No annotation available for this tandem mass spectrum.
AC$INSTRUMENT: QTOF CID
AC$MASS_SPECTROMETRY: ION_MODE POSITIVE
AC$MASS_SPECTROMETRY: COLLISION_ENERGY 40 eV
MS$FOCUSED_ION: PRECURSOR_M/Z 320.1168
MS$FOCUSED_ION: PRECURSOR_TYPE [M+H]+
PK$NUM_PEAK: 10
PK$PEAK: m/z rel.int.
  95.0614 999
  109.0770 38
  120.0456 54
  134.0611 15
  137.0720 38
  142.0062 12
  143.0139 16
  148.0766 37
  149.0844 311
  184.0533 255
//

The [M+H]+ assignment implies a neutral mass of 320.1168 - 1.0073 = 319.1095 Da.
My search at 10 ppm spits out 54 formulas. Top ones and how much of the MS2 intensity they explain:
C9H18ClN9S +0.3 ppm, 100%
C11H15F2N5O4 +1.0 ppm, 100%
C16H18ClN3O2 +2.4 ppm, 100%
C11H19Cl2N7 +5.1 ppm, 100%
C11H19Cl2N7 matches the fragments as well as C16H18ClN3O2; still, the formula is C16H18ClN3O2 (+2.4 ppm, RDBE 9).
Fragments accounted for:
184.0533 C9H11ClNO+, loss of C7H8N2O
148.0766 C9H10NO+, loss of C7H9ClN2O
120.0456 C7H6NO+, loss of C9H13ClN2O
109.0770 C6H9N2+, loss of C10H10ClNO2
95.0614 C5H7N2+, loss of C11H12ClNO2
Bond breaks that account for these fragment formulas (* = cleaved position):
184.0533 *N1CC(C)Oc2c(Cl)cccc21
148.0766 *c1cccc2c1OC(C)CN2*
109.0770 *CCc1cnn(C)c1
95.0614 *Cc1cnn(C)c1
Our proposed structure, CC1CN(C(=O)CCc2cnn(C)c2)c2cccc(Cl)c2O1, matches the formula C16H18ClN3O2.
